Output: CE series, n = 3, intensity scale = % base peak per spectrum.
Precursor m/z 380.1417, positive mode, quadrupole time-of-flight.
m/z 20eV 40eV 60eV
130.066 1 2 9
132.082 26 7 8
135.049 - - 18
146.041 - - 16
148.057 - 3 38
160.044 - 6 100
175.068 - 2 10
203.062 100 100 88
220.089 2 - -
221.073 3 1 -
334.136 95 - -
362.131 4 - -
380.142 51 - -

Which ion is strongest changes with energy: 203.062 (C11H8FN2O+) at the low end, 160.044 (C9H5FN2+) at the high end.
Ion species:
[M+H]+
Q: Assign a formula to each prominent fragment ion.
334.136 C20H17FN3O+, 203.062 C11H8FN2O+, 160.044 C9H5FN2+, 146.041 C9H5FN+
Formula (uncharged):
C21H18FN3O3
Q: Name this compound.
2-[1-(4-fluoro-2-methylphenyl)-1H-pyrazole-3-carbonyl]-1,2,3,4-tetrahydroisoquinoline-3-carboxylic acid
Putative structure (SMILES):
O=C(O)C1Cc2ccccc2CN1C(=O)c1ccn(-c2ccc(F)cc2C)n1
